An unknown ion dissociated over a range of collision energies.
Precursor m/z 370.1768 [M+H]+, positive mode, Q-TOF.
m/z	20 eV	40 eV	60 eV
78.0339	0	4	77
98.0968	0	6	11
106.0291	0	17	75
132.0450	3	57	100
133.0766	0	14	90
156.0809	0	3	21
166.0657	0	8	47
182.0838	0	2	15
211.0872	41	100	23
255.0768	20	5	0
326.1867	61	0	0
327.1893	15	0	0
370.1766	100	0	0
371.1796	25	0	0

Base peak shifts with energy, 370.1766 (C20H24N3O4+) first, then 132.0450 (C8H6NO+) at the top of the ramp.
Question: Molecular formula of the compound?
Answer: C20H23N3O4
Question: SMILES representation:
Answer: CC1CN(Cc2ccccc2NC(=O)c2ccc(C(=O)O)nc2)CC(C)O1
